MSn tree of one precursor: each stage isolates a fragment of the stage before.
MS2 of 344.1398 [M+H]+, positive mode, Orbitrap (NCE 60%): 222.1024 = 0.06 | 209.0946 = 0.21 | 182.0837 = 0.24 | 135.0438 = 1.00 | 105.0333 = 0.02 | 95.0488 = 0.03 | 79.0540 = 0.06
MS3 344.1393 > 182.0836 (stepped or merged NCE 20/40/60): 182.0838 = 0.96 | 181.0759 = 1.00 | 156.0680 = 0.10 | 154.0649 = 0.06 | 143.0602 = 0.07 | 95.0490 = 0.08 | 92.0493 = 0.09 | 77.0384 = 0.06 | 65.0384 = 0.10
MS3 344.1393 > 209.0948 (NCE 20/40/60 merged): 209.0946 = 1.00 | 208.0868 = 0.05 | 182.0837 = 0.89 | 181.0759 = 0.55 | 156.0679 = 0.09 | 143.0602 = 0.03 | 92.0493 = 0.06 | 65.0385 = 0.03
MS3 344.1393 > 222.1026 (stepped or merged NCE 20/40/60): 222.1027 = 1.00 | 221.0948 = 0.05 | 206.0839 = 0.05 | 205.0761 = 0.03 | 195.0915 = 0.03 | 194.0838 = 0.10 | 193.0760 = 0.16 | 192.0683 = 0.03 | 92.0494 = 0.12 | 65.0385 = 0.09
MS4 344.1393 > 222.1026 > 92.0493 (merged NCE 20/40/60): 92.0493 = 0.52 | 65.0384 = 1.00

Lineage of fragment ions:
C21H18N3O2+ -(C8H7O2)-> C13H11N3+
C21H18N3O2+ -(C7H6O2)-> C14H12N3+ -(C8H6N2)-> C6H6N+
Formula: C21H17N3O2
Smiles: c1cc(NCc2ccc3c(c2)OCO3)cc(-c2nc3ccccc3[nH]2)c1
Name: 3-(1H-benzimidazol-2-yl)-N-(1,3-benzodioxol-5-ylmethyl)aniline
